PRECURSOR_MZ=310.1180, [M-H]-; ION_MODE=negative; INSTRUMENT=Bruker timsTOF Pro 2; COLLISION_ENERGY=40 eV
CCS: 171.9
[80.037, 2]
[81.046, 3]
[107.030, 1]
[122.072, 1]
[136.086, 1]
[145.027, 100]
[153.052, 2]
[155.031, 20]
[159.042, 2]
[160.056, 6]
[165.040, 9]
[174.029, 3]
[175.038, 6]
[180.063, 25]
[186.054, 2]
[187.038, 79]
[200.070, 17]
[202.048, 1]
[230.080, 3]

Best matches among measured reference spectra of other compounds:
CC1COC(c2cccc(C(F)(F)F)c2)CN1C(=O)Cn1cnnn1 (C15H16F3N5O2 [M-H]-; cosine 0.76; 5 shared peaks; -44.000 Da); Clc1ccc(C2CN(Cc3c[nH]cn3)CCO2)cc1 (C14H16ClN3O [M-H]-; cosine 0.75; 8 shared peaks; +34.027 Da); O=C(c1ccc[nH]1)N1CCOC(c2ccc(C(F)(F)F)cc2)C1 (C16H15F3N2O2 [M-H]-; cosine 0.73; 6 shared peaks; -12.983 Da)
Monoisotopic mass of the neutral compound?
311.1245
Composition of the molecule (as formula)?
C15H16F3N3O
Can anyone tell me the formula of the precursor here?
C15H15F3N3O-
SMILES:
c1(C(F)(F)F)ccc(C2CN(Cc3c[nH]cn3)CCO2)cc1
